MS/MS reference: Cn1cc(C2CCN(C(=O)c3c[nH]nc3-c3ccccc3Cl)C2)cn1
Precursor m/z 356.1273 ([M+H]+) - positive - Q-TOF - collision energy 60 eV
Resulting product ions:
205.017 : 100 (C10H6ClN2O+),
178.006 : 64,
150.011 : 37,
149.016 : 14,
123.000 : 12,
111.000 : 10 (C6H4Cl+),
170.048 : 7,
142.053 : 7 (C9H6N2+)
